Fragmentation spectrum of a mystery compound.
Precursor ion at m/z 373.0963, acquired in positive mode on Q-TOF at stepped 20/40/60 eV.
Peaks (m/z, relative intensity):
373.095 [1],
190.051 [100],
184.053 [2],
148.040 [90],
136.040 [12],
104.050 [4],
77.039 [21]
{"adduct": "[M+H]+", "formula": "C19H17ClN2O4", "smiles": "CC1CN(C(=O)CCn2c(=O)oc3ccccc32)c2cc(Cl)ccc2O1"}
